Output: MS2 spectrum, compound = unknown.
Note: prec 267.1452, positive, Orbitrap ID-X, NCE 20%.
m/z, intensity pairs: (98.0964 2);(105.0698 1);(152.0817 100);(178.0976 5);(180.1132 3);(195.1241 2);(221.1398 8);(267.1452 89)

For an [M+H]+ ion, the uncharged species has mass 267.1452 - 1.0073 = 266.1379 Da.
Mass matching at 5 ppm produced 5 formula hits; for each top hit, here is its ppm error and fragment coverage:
C12H18N4O3 +0.1 ppm, 100%
C10H20F2N4S +0.9 ppm, 2%
C12H26O2S2 +1.9 ppm, 8%
C7H19ClN8O +3.3 ppm, 10%
C9H19FN4O4 -4.2 ppm, 9%
m/z 221.1398 -> C11H17N4O+ (from C12H18N4O3); no match within C7H19ClN8O.
The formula C12H18N4O3 best accounts for the observed fragments, at +0.1 ppm and RDBE 6.
Subformula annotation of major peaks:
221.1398 C11H17N4O+, loss of formic acid (or H2O + CO) (CH2O2)
178.0976 C9H12N3O+, loss of C3H7NO2
152.0817 C7H10N3O+, loss of C5H9NO2
In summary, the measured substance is CC(C(=O)O)N1CCN(c2nccc(OC)n2)CC1, of composition C12H18N4O3.
